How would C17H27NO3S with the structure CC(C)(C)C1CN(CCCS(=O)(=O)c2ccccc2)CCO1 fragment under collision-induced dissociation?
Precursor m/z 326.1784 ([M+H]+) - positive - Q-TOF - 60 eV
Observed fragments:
strong (>30%): 77.039 [C6H5+]
medium (5-30%): 97.011 [C5H5S+] 125.006 [C6H5OS+] 141.001 [C6H5O2S+] 183.048 [C9H11O2S+]
weak (<5%): 84.081 [C5H10N+] 86.060 [C4H8NO+] 100.076 [C5H10NO+] 156.139 [C9H18NO+]
Collision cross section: 177.9
